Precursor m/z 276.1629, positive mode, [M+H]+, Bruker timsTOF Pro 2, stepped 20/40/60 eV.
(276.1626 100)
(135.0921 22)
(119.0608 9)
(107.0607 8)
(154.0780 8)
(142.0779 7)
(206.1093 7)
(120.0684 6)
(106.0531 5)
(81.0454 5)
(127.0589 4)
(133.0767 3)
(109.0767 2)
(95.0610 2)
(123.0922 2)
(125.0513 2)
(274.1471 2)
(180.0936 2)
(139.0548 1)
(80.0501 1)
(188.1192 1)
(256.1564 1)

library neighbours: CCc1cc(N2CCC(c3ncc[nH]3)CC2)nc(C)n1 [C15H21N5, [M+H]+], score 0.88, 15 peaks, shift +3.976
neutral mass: 275.1546
formula: C14H18FN5
precursor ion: C14H19FN5+
smiles: CCc1ncnc(N2CCC(c3ncc[nH]3)CC2)c1F
